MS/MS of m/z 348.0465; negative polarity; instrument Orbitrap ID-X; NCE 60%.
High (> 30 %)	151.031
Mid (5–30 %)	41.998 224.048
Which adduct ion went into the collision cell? [M-H]-
What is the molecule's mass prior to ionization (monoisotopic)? 349.0539
MolecularFormula: C17H16ClNO3S
Annotate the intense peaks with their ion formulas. 224.048 C11H11ClNO2-; 151.031 C9H8Cl-; 41.998 CNO-
Resolved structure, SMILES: O=C(O)C1CN(C(=O)Cc2ccsc2)CC1c1ccc(Cl)cc1
Compound: (3S,4R)-4-(4-chlorophenyl)-1-[2-(thiophen-3-yl)acetyl]pyrrolidine-3-carboxylic acid
